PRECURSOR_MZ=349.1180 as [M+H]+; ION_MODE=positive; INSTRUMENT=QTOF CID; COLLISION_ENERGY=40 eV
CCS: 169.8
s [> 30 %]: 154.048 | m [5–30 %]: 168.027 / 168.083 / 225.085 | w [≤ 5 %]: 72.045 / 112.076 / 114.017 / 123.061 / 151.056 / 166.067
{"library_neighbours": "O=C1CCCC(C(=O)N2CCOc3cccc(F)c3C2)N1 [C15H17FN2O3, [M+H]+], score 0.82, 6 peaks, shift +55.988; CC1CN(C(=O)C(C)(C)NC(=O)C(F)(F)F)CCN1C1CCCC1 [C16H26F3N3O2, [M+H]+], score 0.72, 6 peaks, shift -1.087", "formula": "C15H16F4N2O3", "fragments": "225.085 C8H12F3N2O2+, 168.027 C5H5F3NO2+, 154.048 C5H7F3NO+, 151.056 C9H8FO+, 123.061 C8H8F+, 114.017 C2H3F3NO+, 112.076 C6H10NO+, 72.045 C3H6NO+", "smiles": "CC(C)(NC(=O)C(F)(F)F)C(=O)N1CCOc2cccc(F)c2C1"}
